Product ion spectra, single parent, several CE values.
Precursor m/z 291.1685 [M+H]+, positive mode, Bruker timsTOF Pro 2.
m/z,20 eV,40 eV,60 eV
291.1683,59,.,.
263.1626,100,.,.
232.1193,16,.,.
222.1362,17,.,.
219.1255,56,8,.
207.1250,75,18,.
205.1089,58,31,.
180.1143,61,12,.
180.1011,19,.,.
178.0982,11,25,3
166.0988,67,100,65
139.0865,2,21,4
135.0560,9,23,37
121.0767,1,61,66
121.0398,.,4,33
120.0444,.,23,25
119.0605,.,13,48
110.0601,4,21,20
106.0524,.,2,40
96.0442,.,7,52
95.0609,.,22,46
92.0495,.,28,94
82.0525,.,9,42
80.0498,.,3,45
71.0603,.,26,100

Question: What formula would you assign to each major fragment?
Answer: 207.1250 C10H15N4O+, 205.1089 C10H13N4O+, 180.1143 C9H14N3O+, 178.0982 C9H12N3O+, 166.0988 C8H12N3O+, 135.0560 C7H7N2O+, 121.0767 C7H9N2+, 121.0398 C6H5N2O+
Question: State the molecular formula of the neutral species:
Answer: C12H18N8O
Question: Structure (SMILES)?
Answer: CN(C)c1nc(O)cc(C2CCN(c3nnnn3C)C2)n1
